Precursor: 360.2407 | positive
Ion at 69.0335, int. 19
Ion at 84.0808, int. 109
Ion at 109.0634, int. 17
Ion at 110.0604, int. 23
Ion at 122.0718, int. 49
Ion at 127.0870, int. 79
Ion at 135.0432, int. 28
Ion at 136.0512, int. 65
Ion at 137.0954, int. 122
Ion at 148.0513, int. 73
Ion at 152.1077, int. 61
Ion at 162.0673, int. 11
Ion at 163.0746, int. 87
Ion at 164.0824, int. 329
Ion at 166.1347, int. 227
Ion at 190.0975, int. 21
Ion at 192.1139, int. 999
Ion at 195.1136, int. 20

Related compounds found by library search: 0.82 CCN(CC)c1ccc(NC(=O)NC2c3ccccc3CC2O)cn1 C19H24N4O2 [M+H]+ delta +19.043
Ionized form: [M+H]+
Give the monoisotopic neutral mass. 359.2321
Which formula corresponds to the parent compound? C19H29N5O2
Identify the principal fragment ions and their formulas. 192.1139 C10H14N3O+, 166.1347 C9H16N3+, 164.0824 C8H10N3O+, 137.0954 C9H13O+, 84.0808 C5H10N+
Structure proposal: CCN(CC)c1ccc(NC(=O)NC2CCN(C(=O)C3CC3)CC2)cn1
Instrument: Bruker timsTOF Pro 2
Collision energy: 40 eV
CCS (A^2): 190.8
